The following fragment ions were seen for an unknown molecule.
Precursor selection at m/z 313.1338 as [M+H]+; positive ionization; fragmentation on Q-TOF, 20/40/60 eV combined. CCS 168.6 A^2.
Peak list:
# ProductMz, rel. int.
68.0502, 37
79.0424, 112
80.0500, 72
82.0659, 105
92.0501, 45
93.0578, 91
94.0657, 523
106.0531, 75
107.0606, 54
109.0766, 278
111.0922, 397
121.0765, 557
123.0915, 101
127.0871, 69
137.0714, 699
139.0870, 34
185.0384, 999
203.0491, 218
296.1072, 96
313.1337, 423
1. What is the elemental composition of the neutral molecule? C13H20N4O3S
2. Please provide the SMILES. CN(C)c1ccc(S(=O)(=O)N2CCC(CC(N)=O)C2)cn1
3. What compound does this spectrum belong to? 2-(1-{[6-(dimethylamino)pyridin-3-yl]sulfonyl}pyrrolidin-3-yl)acetamide
